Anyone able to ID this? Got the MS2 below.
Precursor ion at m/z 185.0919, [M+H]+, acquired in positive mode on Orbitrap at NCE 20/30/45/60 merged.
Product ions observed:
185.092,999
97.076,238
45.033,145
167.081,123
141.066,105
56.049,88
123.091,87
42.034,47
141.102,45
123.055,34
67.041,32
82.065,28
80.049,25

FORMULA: C8H12N2O3
SMILES: Cc1nn(CCO)c(C)c1C(=O)O
NAME: 1-(2-hydroxyethyl)-3,5-dimethyl-1H-pyrazole-4-carboxylic acid
